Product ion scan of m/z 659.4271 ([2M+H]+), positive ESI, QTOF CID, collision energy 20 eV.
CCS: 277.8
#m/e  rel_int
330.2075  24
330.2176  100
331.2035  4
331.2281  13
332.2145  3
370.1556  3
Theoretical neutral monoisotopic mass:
329.2103
What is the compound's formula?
C19H27N3O2
Molecular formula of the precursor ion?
C38H55N6O4+
Assigned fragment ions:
330.2176 C19H28N3O2+
